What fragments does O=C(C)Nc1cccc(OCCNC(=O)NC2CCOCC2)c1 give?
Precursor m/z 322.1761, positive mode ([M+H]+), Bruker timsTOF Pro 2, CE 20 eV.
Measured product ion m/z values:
# Major
195.1137 [C10H15N2O2+]
# Moderate
102.0922 [C5H12NO+] / 152.0716 [C8H10NO2+] / 171.1139 [C8H15N2O2+] / 322.1752 [C16H24N3O4+]
# Minor
179.0816 [C9H11N2O2+] / 221.0925 [C11H13N2O3+]
Collision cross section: 173.9
